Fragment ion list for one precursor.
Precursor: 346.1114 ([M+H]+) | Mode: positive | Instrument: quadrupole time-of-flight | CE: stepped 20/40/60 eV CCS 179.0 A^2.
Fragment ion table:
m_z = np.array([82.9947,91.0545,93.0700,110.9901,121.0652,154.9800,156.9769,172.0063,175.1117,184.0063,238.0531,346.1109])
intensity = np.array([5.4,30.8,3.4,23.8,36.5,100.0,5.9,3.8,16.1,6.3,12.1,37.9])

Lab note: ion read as [M+H]+, so M = 346.1114 - 1.0073 = 345.1041 Da.
formula_candidates=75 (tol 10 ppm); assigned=C18H19NO4S; error=+1.9 ppm; rdbe=10
With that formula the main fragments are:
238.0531 C11H12NO3S+, loss of C7H8O
184.0063 C7H6NO3S+, loss of C11H14O
175.1117 C12H15O+, loss of C6H5NO3S
154.9800 C6H3O3S+, loss of C12H17NO
121.0652 C8H9O+, loss of C10H11NO3S
110.9901 C5H3OS+, loss of C13H17NO3
91.0545 C7H7+, loss of C11H13NO4S; benzyl/tropylium
Proposed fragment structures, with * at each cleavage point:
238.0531 *CC1CCCN1C(=O)c1ccc(C(=O)O)s1
184.0063 *CN(*)C(=O)c1ccc(C(=O)O)s1
175.1117 *CCCC(*)Cc1ccccc1OC
154.9800 *C(=O)c1ccc(C(=O)O)s1
Confirmed: COc1ccccc1CC1CCCN1C(=O)c1ccc(C(=O)O)s1 (C18H19NO4S).
